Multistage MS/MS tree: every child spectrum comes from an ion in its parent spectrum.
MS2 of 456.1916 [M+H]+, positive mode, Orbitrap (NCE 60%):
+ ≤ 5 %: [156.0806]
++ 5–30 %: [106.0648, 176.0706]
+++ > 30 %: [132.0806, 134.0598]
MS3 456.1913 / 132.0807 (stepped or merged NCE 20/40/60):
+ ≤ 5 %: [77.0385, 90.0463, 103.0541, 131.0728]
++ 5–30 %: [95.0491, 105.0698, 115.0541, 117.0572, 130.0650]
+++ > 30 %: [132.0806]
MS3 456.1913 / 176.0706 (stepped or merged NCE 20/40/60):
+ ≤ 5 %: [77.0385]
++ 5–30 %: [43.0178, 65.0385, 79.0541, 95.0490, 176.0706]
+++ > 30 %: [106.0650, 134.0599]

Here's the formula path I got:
C27H26N3O4+, minus C18H16N2O4 gives C9H10N+
C27H26N3O4+, minus C17H16N2O2 gives C10H10NO2+
{"formula": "C27H25N3O4", "smiles": "CC(=O)N1CC(C(=O)N2c3ccccc3CCC2C(=O)Nc2ccccc2)Oc2ccccc21"}
